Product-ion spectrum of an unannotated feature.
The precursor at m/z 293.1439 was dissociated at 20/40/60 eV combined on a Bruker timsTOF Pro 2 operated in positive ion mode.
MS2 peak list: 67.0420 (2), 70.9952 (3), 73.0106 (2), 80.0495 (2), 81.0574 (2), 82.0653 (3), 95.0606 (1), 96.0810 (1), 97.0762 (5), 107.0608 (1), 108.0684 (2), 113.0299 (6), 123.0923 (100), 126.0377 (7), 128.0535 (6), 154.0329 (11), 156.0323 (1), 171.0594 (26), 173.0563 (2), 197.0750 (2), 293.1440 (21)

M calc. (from [M+H]+): 293.1439 - 1.0073 = 292.1366 Da
10 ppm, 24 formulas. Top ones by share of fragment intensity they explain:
C11H21FN4O2S -1.0 ppm, 98%
C12H25N2O2PS -2.8 ppm, 98%
C14H20N4OS +2.9 ppm, 99%
C13H25ClN2OS -3.4 ppm, 90%
C11H24N4OS2 -8.7 ppm, 90%
Parsimony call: C14H20N4OS (+2.9 ppm, RDBE 7) beats C11H21FN4O2S, which covers the fragments equally but needs more heteroatom kinds.
Fragment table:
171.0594 C7H11N2OS+, loss of C7H10N2
154.0329 C7H8NOS+, loss of C7H13N3
126.0377 C6H8NS+, loss of C8H13N3O
123.0923 C7H11N2+, loss of C7H10N2OS
113.0299 C5H7NS+, loss of C9H14N3O
The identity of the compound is c1(CC)nc(C)c(C(=O)NC(C)c2cnn(C)c2C)s1, formula C14H20N4OS.
